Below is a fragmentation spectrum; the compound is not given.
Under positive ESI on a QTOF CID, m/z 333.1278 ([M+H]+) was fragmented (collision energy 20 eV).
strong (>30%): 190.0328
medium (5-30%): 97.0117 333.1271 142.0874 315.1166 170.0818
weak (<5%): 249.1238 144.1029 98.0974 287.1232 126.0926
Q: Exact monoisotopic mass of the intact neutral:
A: 332.1195
Q: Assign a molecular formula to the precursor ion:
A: C17H21N2O3S+
Q: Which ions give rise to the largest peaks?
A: 190.0328 C10H8NOS+, 142.0874 C7H12NO2+, 97.0117 C5H5S+
Q: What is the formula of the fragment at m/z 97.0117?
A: C5H5S+
Q: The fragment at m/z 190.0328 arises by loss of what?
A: C7H13NO2
Q: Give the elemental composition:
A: C17H20N2O3S
Q: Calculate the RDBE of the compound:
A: 9
Q: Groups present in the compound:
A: carboxylic acid, amide, piperidine, thiophene
Q: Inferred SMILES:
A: CC1(C(=O)O)CCCN(C(=O)c2cccn2Cc2cccs2)C1
